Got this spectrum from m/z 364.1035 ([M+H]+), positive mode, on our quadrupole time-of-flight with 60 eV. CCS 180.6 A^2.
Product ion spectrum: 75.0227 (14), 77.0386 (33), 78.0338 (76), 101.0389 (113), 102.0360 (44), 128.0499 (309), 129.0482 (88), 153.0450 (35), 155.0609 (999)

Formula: C19H14FN5S
Smiles: Cn1c(SCc2cn3ccccc3c2C#N)nnc1-c1ccccc1F
Name: 2-({[5-(2-fluorophenyl)-4-methyl-4H-1,2,4-triazol-3-yl]sulfanyl}methyl)indolizine-1-carbonitrile
